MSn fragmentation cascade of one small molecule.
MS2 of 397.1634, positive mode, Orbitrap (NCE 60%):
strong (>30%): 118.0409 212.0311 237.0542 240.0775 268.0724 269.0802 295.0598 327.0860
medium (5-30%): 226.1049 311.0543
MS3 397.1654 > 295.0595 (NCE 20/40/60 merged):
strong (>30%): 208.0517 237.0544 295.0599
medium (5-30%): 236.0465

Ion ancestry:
C23H25O6+ -(C6H14O)-> C17H11O5+
adduct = [M+H]+
formula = C23H24O6
class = Isoflavonoids / Isoflav-2-enes
smiles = CCCCCOC(=O)COc1ccc2c(=O)c(-c3ccccc3OC)coc2c1
